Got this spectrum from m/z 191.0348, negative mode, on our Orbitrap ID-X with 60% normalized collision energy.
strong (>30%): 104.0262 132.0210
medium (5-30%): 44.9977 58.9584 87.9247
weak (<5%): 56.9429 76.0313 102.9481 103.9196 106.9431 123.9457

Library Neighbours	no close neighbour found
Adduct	[M-H]-
Candidate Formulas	C8H10F2OS (+0.2 ppm), C10H8O4 (-0.9 ppm), C5H9ClN4O2 (+3.5 ppm)
Formula	C10H8O4
Fragments	104.0262 C7H4O-, 44.9977 CHO2-
Class	Organoheterocyclic compounds > Benzofurans
Groups	carboxylic acid; methoxy; benzene ring; furan
Smiles	COc1cccc2cc(C(=O)O)oc12
